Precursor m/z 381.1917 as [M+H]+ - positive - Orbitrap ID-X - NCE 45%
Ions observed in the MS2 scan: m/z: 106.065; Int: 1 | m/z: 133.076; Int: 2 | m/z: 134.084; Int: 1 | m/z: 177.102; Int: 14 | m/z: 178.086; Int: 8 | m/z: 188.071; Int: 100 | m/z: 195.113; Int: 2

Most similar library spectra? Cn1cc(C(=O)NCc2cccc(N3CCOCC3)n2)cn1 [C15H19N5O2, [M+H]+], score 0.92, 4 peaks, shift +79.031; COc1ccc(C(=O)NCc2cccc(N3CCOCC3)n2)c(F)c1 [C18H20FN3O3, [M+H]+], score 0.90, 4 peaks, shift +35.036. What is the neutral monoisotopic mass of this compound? 380.1848. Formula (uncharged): C21H24N4O3. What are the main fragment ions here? 188.071 C11H10NO2+; 177.102 C10H13N2O+. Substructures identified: amide; lactam; benzene ring; pyridine; morpholine. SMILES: CC1(C)C(=O)Nc2cc(C(=O)NCc3cccc(N4CCOCC4)n3)ccc21.
